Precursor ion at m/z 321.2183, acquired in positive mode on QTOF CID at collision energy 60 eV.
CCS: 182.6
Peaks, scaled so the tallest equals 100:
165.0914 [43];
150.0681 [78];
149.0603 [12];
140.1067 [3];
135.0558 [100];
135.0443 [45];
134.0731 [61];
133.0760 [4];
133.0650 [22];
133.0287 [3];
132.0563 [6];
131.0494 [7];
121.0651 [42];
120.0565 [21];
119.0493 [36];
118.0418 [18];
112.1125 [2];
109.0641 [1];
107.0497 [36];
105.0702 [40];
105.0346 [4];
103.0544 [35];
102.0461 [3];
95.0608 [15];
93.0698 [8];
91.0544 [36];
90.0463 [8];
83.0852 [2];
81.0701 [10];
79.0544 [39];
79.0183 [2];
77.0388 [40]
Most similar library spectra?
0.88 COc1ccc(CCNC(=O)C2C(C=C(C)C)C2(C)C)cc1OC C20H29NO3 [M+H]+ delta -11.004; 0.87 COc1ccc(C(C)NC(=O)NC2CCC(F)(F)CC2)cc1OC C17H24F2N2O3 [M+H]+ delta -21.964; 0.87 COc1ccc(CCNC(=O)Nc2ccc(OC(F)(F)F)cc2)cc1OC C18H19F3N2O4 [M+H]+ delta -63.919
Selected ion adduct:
[M+H]+
Best-fit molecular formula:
C18H28N2O3
Suggested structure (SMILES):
COc1ccc(C(C)NC(=O)C2CCN(C)C(C)C2)cc1OC
